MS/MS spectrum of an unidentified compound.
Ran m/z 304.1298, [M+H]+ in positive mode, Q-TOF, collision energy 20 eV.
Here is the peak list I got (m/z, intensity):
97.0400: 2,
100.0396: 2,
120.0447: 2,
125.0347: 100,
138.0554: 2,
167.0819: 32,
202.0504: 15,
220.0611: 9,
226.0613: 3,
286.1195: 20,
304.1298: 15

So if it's [M+H]+, the molecule itself is 304.1298 - 1.0073 = 303.1225 Da.
Formula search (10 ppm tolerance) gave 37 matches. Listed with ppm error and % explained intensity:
C15H17N3O4 +2.0 ppm, 98%
C10H18ClN7O2 +4.9 ppm, 82%
C9H18N7O3P +5.4 ppm, 82%
C10H15F2N7O2 -9.9 ppm, 76%
Top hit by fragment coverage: C15H17N3O4 [+2.0 ppm, RDBE 9]
Formulas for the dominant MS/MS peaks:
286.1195 C15H16N3O3+, loss of water (H2O)
226.0613 C12H8N3O2+, loss of C3H10O2
167.0819 C8H11N2O2+, loss of C7H7NO2
125.0347 C5H5N2O2+, loss of C10H13NO2
Matched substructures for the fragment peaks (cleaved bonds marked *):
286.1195 *C(=O)c1cccc(NC(=O)CCc2nc(C(C)C)no2)c1
167.0819 *C(=O)CCc1nc(C(C)C)no1
125.0347 *C(=O)CCc1nc(*)no1
Identification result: 3-{3-[3-(propan-2-yl)-1,2,4-oxadiazol-5-yl]propanamido}benzoic acid (C15H17N3O4) with SMILES CC(C)c1noc(CCC(=O)Nc2cccc(C(=O)O)c2)n1.
